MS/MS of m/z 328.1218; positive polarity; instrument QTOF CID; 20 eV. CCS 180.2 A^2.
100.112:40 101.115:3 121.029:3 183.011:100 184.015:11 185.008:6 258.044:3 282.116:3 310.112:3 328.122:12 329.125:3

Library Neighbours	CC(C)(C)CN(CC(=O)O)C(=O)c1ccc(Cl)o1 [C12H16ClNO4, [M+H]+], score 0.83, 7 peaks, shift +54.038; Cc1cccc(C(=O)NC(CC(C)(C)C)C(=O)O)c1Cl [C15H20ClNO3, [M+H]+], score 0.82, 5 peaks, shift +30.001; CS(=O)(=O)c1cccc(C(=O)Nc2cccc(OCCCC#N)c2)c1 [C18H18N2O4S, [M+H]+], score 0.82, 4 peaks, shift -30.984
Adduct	[M+H]+
Candidate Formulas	C15H21NO5S (+1.5 ppm), C10H19ClF5N3O (+2.6 ppm), C15H18FNO6 (+8.3 ppm); 48 CHNOPSFCl formulas within 10 ppm
Formula	C15H21NO5S
Groups	carboxylic acid; amide; sulfone; benzene ring
Smiles	CC(C)(C)CN(CC(=O)O)C(=O)c1ccc(S(C)(=O)=O)cc1
